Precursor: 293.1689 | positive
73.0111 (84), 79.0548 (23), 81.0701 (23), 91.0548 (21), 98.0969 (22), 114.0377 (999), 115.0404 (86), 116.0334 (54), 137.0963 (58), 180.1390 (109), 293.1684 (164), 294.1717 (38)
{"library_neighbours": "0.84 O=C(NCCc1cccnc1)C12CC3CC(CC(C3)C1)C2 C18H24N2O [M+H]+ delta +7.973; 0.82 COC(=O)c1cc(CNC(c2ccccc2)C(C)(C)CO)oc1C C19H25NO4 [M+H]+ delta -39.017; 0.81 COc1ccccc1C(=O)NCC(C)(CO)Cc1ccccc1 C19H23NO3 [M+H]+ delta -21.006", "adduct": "[M+H]+", "neutral_mass": "292.1609", "candidate_formulas": "C16H24N2OS (+2.4 ppm), C12H24N2O6 (-6.2 ppm), C8H20F4N6O (-6.3 ppm), C9H21FN8S (+7.6 ppm); 19 CHNOPSFCl formulas within 10 ppm", "formula": "C16H24N2OS", "precursor_ion": "C16H25N2OS+", "fragments": "180.1390 C11H18NO+; 137.0963 C9H13O+; 114.0377 C5H8NS+", "smiles": "Cc1nc(C)c(C(C)NC2C3CCOC3C23CCC3)s1", "instrument": "Bruker timsTOF Pro 2", "collision_energy": "20/40/60 eV combined", "ccs": "172.5"}
